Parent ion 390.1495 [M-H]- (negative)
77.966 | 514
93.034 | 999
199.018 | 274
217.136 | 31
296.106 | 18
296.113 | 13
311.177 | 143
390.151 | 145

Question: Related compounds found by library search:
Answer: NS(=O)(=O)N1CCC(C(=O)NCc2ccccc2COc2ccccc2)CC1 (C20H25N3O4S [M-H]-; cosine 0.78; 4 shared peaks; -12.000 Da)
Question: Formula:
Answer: C19H25N3O4S
Question: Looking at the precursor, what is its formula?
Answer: C19H24N3O4S-
Question: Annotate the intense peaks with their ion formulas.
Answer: 311.177 C19H23N2O2-; 199.018 C7H7N2O3S-; 93.034 C6H5O-; 77.966 NO2S-
Question: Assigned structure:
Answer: Cc1[nH]c(C(=O)N2CCC(COc3ccccc3)CC2)c(C)c1S(N)(=O)=O
Question: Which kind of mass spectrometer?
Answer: Bruker timsTOF Pro 2
Question: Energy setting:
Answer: 40 eV
Question: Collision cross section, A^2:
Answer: 205.7
